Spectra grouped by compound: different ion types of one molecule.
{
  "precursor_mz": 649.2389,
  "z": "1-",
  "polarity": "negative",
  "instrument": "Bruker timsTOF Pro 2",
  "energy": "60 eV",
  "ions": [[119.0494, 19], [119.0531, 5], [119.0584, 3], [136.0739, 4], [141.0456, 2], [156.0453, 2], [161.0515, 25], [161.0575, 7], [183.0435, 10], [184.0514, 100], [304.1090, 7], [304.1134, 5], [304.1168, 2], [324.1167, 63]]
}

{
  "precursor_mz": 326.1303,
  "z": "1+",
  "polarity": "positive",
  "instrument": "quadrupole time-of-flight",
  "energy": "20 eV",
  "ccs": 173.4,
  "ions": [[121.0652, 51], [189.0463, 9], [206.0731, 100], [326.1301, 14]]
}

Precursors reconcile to 325.1231 from 649.2389 as [2M-H]-, 325.1230 from 326.1303 as [M+H]+.
FORMULA: C18H16FN3O2
FRAGMENTS: from the [2M-H]- precursor, 304.1090 C18H14N3O2-; 184.0514 C10H6N3O-; 161.0515 C9H6FN2-
SMILES: c1ccc(C(C)NC(=O)c2c[nH]nc2-c2ccccc2F)cc1O
NAME: 3-(2-fluorophenyl)-N-[1-(3-hydroxyphenyl)ethyl]-1H-pyrazole-4-carboxamide
